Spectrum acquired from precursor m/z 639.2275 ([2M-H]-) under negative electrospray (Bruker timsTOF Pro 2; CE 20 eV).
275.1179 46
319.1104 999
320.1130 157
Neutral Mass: 320.1172
Formula: C16H17FN2O4
Precursor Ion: C32H33F2N4O8-
Fragments: 319.1104 C16H16FN2O4-
Rdbe: 9
